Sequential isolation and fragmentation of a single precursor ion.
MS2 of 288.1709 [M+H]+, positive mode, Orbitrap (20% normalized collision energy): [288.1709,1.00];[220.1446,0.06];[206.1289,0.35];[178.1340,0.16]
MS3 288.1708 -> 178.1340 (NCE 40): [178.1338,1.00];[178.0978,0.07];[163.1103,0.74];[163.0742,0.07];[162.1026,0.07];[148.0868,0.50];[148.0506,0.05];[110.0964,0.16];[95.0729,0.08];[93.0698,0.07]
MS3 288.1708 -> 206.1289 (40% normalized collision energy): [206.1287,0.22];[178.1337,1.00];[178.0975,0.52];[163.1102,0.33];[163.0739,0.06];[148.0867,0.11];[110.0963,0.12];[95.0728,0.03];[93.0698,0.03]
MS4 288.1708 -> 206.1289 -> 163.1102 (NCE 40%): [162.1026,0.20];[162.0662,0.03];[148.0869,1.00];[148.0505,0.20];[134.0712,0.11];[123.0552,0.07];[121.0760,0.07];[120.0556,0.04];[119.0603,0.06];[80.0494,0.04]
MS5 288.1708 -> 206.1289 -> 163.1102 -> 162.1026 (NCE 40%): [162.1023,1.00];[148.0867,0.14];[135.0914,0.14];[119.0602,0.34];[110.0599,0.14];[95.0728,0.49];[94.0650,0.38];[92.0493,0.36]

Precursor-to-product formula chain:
C16H22N3O2+ -(C6H6O2)-> C10H16N3+
C16H22N3O2+ -(C5H6O)-> C11H16N3O+ -(C2H3O)-> C9H13N3+ -(H)-> C9H12N3+
{"formula": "C16H21N3O2", "smiles": "CC(C)(C)c1ccnc(N2CCOC(c3ccco3)C2)n1", "name": "4-(4-tert-butylpyrimidin-2-yl)-2-(furan-2-yl)morpholine"}
